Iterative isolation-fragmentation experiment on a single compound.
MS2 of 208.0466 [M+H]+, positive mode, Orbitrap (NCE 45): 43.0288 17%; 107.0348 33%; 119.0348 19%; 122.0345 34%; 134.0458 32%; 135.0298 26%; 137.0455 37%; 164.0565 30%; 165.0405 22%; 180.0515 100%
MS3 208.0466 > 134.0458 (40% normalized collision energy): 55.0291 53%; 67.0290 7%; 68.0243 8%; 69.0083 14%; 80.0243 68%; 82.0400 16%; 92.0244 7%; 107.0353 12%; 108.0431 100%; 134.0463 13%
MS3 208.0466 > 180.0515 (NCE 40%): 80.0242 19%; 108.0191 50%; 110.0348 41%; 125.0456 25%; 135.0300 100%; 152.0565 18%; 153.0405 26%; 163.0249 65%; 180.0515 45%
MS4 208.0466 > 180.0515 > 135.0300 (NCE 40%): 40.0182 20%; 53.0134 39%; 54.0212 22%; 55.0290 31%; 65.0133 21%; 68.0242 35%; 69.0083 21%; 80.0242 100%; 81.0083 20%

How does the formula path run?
C7H6N5O3+ -(C2H2O3)-> C5H4N5+
C7H6N5O3+ -(CO)-> C6H6N5O2+ -(CH3NO)-> C5H3N4O+
1. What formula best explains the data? C7H5N5O3
2. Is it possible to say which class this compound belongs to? Organoheterocyclic compounds > Pteridines and derivatives
3. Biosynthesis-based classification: Alkaloids; Pseudoalkaloids; pteridine alkaloids
4. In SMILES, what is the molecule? Nc1nc(=O)c2nc(C(=O)O)cnc2[nH]1
5. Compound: pterin-6-carboxylic acid
6. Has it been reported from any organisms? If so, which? Capsicum annuum
